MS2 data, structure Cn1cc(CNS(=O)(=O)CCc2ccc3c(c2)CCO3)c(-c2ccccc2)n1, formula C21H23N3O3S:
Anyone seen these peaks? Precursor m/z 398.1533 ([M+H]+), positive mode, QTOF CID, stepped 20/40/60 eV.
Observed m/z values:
S [over 30%]: [398.154 171.092 159.092]
M [5 to 30%]: [186.103 154.065 147.081 144.081 130.065 127.054 115.055 103.055 91.055]
W [up to 5%]: [157.076 155.062 142.065 128.058 119.086]
